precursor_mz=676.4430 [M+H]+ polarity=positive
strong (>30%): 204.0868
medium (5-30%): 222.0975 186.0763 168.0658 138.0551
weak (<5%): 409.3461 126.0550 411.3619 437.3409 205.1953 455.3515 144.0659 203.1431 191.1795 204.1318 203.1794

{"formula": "C38H61NO9", "precursor_ion": "C38H62NO9+", "fragments": "222.0975 C8H16NO6+, 204.0868 C8H14NO5+, 186.0763 C8H12NO4+, 168.0658 C8H10NO3+, 138.0551 C7H8NO2+", "diagnostic_ions": "204.0868 = HexNAc oxonium", "class": "Terpene glycosides", "np_class": "Terpenoids / Triterpenoids", "smiles": "CC(=O)NC1C(OC2CCC3(C)C(CCC4(C)C3CC=C3C5CC(C)(C)CCC5(C(=O)O)C(O)CC34C)C2(C)C)OC(CO)C(O)C1O", "main_genus": "Tetrapleura", "instrument": "Orbitrap ID-X", "collision_energy": "NCE 20"}
